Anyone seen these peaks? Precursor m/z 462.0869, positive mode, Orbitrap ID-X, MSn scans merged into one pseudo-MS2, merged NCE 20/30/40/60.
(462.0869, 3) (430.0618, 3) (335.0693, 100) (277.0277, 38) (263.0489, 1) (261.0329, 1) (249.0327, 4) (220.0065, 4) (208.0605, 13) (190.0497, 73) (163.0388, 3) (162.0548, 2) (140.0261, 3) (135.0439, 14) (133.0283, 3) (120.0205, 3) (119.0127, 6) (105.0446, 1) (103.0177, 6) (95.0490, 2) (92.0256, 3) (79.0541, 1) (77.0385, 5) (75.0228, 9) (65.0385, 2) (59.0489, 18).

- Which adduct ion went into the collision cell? [M+H]+
- Formula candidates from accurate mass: C23H8FN9O2 (+2.4 ppm), C19H13F6N3O4 (-3.0 ppm), C23H16FN5OS2 (+3.5 ppm), C21H20ClN3O5S (-3.5 ppm), C13H23N3O11S2 (+4.8 ppm); 182 CHNOPSFCl formulas within 5 ppm
- Formula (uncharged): C21H20ClN3O5S
- Structural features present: ester, amide, methoxy, thioether, benzene ring, pyrimidine, aryl chloride
- Translate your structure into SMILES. COCCn1c(SCC(=O)Nc2ccccc2Cl)nc2cc(C(=O)OC)ccc2c1=O
